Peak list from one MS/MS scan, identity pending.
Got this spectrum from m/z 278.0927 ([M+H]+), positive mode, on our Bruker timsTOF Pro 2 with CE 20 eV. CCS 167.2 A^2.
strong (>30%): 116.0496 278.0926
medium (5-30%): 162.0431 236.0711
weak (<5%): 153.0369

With [M+H]+ as the ion type, we get M = 278.0927 - 1.0073 = 277.0854.
32 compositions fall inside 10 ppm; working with C16H11N3O2 (+1.1 ppm; RDBE 13).
Assign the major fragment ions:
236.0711 C15H10NO2+, loss of CH2N2
162.0431 C8H6N2O2+, loss of C8H6N
116.0496 C8H6N+, loss of C8H6N2O2
Structure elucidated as N#Cc1ccccc1COc1ccc(-c2nnco2)cc1; its formula is C16H11N3O2.
